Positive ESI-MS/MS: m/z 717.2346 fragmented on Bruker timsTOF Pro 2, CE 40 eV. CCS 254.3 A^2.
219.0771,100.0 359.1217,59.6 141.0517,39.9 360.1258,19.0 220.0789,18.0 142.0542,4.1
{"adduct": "[2M+H]+", "neutral_mass": "358.1129", "formula": "C19H16F2N2O3", "rdbe": "12"}
